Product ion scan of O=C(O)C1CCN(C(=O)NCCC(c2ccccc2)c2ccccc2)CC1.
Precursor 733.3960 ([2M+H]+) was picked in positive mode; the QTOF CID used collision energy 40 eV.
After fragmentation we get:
m/z = 112.0751; 130.0869; 212.1452; 367.2020
intensity = 0.045; 0.493; 0.048; 1.000
CCS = 276.3
